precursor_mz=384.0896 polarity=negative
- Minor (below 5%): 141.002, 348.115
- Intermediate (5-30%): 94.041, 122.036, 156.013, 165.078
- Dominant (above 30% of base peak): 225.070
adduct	[M+Cl]-
candidate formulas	C10H20ClN9OS (+0.6 ppm), C15H19N5O3S (-1.9 ppm), C9H18F3N5O6 (-2.1 ppm), C12H22F3NO5S (+8.9 ppm); 81 CHNOPSFCl formulas within 10 ppm
formula	C15H19N5O3S
smiles	n1c[nH]c(CCC(=O)N2CCN(S(=O)(=O)c3ccccc3)CC2)n1
instrument	Bruker timsTOF Pro 2
collision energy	40 eV
ccs	252.7
